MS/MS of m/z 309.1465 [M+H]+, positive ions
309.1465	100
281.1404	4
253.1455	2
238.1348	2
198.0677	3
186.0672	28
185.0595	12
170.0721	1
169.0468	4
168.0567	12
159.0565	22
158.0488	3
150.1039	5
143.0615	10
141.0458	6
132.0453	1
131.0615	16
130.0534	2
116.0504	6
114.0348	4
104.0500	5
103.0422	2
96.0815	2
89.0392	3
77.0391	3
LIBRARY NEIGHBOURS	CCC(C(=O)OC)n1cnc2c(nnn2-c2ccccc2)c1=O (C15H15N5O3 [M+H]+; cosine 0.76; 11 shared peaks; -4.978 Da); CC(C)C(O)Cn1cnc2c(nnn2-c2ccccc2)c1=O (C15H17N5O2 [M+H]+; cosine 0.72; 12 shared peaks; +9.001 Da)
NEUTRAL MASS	308.1386
FORMULA	C16H16N6O
RDBE	12
SMILES	CC(C)(C#N)CCn1cnc2c(nnn2-c2ccccc2)c1=O
NAME	2,2-dimethyl-4-{7-oxo-3-phenyl-3H,6H,7H-[1,2,3]triazolo[4,5-d]pyrimidin-6-yl}butanenitrile
INSTRUMENT	Bruker timsTOF Pro 2
COLLISION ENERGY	stepped 20/40/60 eV
CCS	170.4
